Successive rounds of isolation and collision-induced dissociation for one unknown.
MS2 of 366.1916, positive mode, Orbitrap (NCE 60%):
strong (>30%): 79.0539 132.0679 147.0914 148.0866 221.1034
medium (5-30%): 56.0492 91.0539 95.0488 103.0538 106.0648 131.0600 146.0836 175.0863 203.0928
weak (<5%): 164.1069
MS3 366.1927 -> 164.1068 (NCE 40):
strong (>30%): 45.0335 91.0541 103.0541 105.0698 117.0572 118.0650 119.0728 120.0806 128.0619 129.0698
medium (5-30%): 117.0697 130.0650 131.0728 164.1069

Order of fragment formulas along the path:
C20H24N5O2+ -(C10H10N4O)-> C10H14NO+
Adduct	[M+H]+
Formula	C20H23N5O2
Smiles	c1cccc(C2CN(C(=O)c3cc(-c4c(C)nn(C)c4C)n[nH]3)CCO2)c1
